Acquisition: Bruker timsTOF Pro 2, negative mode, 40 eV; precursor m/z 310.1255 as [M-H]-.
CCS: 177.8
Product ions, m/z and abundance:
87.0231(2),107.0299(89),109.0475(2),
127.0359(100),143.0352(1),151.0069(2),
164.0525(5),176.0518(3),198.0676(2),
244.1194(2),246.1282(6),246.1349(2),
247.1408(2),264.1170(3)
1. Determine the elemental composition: C16H19F2NO3
2. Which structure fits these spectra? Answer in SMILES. Cc1cc(F)c(C(=O)N2CCCC(CCC(=O)O)C2)cc1F
